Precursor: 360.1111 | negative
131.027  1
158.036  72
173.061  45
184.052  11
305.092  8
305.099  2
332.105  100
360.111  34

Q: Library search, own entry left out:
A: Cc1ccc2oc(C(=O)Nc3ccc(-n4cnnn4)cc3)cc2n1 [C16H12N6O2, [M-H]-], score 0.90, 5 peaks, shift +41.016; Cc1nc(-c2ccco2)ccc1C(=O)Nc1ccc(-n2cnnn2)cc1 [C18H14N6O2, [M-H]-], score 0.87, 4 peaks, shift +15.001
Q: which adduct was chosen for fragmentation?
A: [M-H]-
Q: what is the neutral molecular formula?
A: C19H15N5O3
Q: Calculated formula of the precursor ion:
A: C19H14N5O3-
Q: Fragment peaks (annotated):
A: 173.061 C11H9O2-
Q: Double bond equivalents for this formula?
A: 15
Q: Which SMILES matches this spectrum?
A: Cc1ccc2c(=O)cc(C(=O)Nc3ccc(-n4ncnn4)cc3)oc2c1C
Q: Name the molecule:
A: 7,8-dimethyl-4-oxo-N-[4-(2H-1,2,3,4-tetrazol-2-yl)phenyl]-4H-chromene-2-carboxamide
Q: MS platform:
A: Bruker timsTOF Pro 2
Q: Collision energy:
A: 20 eV
Q: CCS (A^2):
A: 191.5
